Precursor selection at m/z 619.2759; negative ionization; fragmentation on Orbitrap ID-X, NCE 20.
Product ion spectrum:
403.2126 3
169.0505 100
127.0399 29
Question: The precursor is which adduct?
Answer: [M+HCOO]-
Question: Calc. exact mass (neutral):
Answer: 574.2778
Question: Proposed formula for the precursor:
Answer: C32H43O12-
Question: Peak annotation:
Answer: 403.2126 C23H31O6-, 169.0505 C8H9O4-, 127.0399 C6H7O3-
Question: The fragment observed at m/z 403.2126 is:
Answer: C23H31O6-
Question: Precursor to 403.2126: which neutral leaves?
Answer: C9H12O6
Question: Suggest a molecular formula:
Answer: C31H42O10
Question: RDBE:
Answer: 11
Question: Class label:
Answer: Lipids and lipid-like molecules > Steroids and steroid derivatives > Steroid lactones
Question: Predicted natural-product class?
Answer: Terpenoids; Steroids; Cardenolides
Question: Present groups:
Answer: ester, lactone, aldehyde, alcohol, steroid-type tetracycle
Question: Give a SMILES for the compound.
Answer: OC12CCC(C3=CC(=O)OC3)C1(C)CCC1C2CCC2CC3OC4OC(C)CC(OC(C)=O)C4(O)OC3CC21C=O
Question: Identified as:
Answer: Asclepin
